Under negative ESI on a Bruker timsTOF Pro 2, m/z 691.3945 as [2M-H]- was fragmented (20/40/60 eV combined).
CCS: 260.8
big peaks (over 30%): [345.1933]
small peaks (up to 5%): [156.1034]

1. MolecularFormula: C18H26N4O3
2. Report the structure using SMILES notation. O=C(O)CCC1CCCN(C(=O)C2CCN(c3cnccn3)CC2)C1
